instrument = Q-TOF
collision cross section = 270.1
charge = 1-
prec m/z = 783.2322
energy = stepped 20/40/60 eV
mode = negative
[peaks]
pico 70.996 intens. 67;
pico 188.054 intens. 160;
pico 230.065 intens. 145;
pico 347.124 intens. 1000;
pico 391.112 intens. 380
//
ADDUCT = [2M-H]-
NEUTRAL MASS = 392.1195
FORMULA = C22H20N2O3S
SMILES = C1C(C(=O)O)c2ccccc2CN1C(=O)Cc1csc(Cc2ccccc2)n1
